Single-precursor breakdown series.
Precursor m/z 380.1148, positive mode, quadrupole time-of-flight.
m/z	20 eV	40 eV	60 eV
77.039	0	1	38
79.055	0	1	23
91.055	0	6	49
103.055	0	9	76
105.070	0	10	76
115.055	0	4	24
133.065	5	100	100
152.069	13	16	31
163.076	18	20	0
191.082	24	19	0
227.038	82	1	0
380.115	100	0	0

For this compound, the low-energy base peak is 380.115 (C16H21F3NO4S+) and the high-energy base peak is 133.065 (C9H9O+).
Q: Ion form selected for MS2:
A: [M+H]+
Q: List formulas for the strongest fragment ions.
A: 227.038 C10H11O4S+; 152.069 C6H9F3N+; 133.065 C9H9O+; 115.055 C9H7+; 105.070 C8H9+; 103.055 C8H7+; 91.055 C7H7+; 79.055 C6H7+
Q: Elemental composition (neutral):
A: C16H20F3NO4S
Q: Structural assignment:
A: COC(=O)CCc1ccc(S(=O)(=O)N2CCCC(C(F)(F)F)C2)cc1
